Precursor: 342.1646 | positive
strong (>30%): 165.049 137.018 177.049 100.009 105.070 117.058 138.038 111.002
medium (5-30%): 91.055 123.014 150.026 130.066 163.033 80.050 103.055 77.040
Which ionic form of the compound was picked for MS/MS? [M+H]+. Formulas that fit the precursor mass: C11H25ClFN7S (+2.5 ppm), C13H22F3N3O4 (+3.2 ppm), C19H23N3OS (+3.3 ppm), C13H25F2N3O3S (-3.4 ppm), C20H24NO2P (+8.4 ppm); 44 CHNOPSFCl formulas within 10 ppm. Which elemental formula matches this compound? C19H23N3OS. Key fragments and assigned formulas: 177.049 C9H9N2S+, 165.049 C8H9N2S+, 137.018 C6H5N2S+, 117.058 C8H7N+, 105.070 C8H9+. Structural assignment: CCOC(CNCc1c(C2CC2)nc2sccn12)c1ccccc1. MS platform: Bruker timsTOF Pro 2. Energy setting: 60 eV. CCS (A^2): 183.2.
